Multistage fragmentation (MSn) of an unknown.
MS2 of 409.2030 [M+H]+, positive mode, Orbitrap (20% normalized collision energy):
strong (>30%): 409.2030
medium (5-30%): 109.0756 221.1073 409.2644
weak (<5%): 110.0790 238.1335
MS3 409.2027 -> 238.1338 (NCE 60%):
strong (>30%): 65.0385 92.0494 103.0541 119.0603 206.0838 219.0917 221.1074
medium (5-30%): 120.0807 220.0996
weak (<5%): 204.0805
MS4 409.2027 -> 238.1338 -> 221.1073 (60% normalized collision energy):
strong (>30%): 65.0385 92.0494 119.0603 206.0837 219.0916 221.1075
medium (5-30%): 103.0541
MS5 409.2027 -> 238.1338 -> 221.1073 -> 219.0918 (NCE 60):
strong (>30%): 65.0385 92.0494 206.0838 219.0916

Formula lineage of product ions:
C26H25N4O+ -(C11H9NO)-> C15H16N3+ -(H3N)-> C15H13N2+ -(H2)-> C15H11N2+
Formula: C26H24N4O
Smiles: c1cccc2ccn(CCC(=O)NC(Cc3ccccc3)c3nc4ccccc4[nH]3)c12
